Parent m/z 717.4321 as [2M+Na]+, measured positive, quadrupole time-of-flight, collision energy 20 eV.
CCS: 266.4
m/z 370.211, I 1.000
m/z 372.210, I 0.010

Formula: C19H29N3O3
Elemental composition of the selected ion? C38H58N6NaO6+
Fragment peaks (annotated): 370.211 C19H29N3NaO3+
